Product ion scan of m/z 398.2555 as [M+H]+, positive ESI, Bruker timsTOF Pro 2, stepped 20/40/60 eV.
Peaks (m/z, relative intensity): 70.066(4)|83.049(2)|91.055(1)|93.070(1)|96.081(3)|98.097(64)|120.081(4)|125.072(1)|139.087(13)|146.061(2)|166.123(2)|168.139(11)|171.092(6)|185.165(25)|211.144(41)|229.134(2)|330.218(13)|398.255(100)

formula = C22H31N5O2
smiles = C1(CN2CCC(NC(=O)NCc3ccc(Cn4cccn4)cc3)CC2)CCOC1
